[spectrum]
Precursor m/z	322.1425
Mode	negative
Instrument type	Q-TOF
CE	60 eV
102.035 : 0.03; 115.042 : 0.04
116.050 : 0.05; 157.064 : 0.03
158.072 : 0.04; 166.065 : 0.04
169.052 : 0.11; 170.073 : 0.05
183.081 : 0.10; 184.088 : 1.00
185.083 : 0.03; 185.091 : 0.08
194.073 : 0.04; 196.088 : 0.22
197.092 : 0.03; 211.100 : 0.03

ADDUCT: [M-H]-
PRECURSOR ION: C16H16N7O-
FORMULA: C16H17N7O
RDBE: 12
GROUPS: amide, benzene ring, pyrrolidine
SMILES: Cn1nncc1C(=O)N1CCCC1c1nc(-c2ccccc2)n[nH]1
NAME: 5-[1-(1-methyl-1H-1,2,3-triazole-5-carbonyl)pyrrolidin-2-yl]-3-phenyl-1H-1,2,4-triazole
